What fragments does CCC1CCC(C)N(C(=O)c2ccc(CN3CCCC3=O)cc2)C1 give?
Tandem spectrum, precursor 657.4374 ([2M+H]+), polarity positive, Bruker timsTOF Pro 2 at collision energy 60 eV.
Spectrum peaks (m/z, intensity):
strong (>30%): 202.087 [C12H12NO2+] 329.223 [C20H29N2O2+]
medium (5-30%): 216.175 [C15H22N+] 244.170 [C16H22NO+]
weak (<5%): 91.055 [C7H7+] 98.061 [C5H8NO+] 126.129 [C8H16N+]
